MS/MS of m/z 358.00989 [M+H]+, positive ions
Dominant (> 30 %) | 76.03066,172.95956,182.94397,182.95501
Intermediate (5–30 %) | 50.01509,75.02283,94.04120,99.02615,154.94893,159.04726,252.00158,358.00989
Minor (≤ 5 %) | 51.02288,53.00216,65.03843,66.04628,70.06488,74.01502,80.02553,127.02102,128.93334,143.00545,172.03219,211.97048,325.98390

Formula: C14H16BrNO3S
Precursor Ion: C14H17BrNO3S+
Rdbe: 7
Groups: ester; amide; methoxy; thioether; benzene ring; pyrrolidine; aryl bromide
Smiles: COC(=O)CSC1CCN(C(=O)c2cccc(Br)c2)C1
Instrument: Orbitrap ID-X, MSn scans merged into one pseudo-MS2
Collision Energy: NCE 20/30/40/60 merged
